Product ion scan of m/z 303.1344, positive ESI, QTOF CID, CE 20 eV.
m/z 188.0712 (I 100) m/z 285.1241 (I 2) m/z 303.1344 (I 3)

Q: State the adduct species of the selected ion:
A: [M+H]+
Q: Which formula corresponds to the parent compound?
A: C16H18N2O4
Q: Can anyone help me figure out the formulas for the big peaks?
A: 188.0712 C11H10NO2+
Q: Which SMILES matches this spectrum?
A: O=C(NC1CC(C(=O)O)C1)c1ccc(N2CCCC2=O)cc1
